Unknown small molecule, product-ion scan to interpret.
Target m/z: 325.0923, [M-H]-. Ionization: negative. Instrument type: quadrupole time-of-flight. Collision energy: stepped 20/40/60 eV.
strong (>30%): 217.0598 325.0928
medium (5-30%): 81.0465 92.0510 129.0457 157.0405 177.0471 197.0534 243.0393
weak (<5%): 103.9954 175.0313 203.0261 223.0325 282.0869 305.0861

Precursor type [M-H]-; M(neutral) = 325.0923 + 1.0073 = 326.0996 Da.
Mass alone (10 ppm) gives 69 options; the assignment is C14H13F3N4O2, error +1.6 ppm, RDBE 9.
What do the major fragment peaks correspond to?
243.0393 C10H6F3N2O2-, loss of C4H6N2
217.0598 C9H8F3N2O-, loss of C5H4N2O
197.0534 C9H7F2N2O-, loss of C5H5FN2O
177.0471 C9H6FN2O-, loss of C5H6F2N2O
157.0405 C9H5N2O-, loss of C5H7F3N2O
129.0457 C8H5N2-, loss of C6H7F3N2O2
92.0510 C6H6N-, loss of C8H6F3N3O2
Product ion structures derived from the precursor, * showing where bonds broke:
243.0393 *C(=O)Nc1ccc(C(=O)NCC(F)(F)F)cc1
217.0598 *Nc1ccc(C(=O)NCC(F)(F)F)cc1
92.0510 *Nc1ccc(*)cc1
The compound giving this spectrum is 5-methyl-N-{4-[(2,2,2-trifluoroethyl)carbamoyl]phenyl}-1H-pyrazole-4-carboxamide, C14H13F3N4O2, SMILES Cc1[nH]ncc1C(=O)Nc1ccc(C(=O)NCC(F)(F)F)cc1.
